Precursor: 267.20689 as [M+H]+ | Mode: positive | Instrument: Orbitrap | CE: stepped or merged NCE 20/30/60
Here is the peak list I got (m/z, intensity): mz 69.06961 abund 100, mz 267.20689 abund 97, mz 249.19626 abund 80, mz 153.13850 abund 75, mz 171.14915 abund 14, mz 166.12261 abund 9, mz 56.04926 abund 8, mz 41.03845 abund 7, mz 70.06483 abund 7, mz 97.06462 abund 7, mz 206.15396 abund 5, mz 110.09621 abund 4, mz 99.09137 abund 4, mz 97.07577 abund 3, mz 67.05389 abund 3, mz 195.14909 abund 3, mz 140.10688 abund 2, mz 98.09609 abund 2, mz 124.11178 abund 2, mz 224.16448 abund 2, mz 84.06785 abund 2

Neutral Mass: 266.1994
Precursor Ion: C15H27N2O2+
Fragments: 249.19626 C15H25N2O+; 171.14915 C9H19N2O+; 166.12261 C10H16NO+; 153.13850 C9H17N2+; 69.06961 C5H9+
Neutral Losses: H2O (water) to 249.19626
Formula: C15H26N2O2
Rdbe: 4
Groups: amide, alcohol, tertiary amine, piperazine
Smiles: O=C(C1CCCC1)N1CCN(CC(O)C2CC2)CC1
